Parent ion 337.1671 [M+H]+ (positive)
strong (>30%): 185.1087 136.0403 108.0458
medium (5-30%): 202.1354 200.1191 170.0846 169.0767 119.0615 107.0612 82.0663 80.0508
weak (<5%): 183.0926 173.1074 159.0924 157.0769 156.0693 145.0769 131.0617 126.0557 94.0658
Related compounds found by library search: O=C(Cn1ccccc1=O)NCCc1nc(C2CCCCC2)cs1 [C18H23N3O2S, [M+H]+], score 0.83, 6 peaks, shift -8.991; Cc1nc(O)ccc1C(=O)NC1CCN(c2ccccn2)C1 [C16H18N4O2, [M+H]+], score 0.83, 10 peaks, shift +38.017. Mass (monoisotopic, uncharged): 336.1586. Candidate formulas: C19H20N4O2 (+3.6 ppm), C15H26ClFN2O3 (-5.3 ppm), C11H24N6O4S (+5.5 ppm), C16H30ClO3P (-6.8 ppm), C9H24N10S2 (-8.5 ppm); 41 CHNOPSFCl formulas within 10 ppm. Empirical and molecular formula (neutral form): C19H20N4O2. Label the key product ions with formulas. 185.1087 C12H13N2+; 136.0403 C7H6NO2+; 108.0458 C6H6NO+. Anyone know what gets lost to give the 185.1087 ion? C7H8N2O2. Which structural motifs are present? amide, benzene ring, pyridine, piperidine, imidazole. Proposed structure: c1cccc2[nH]c(C3CCN(C(=O)c4ccc(C)[nH]c4=O)CC3)nc12. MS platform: Bruker timsTOF Pro 2. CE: 60 eV. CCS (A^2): 178.9.
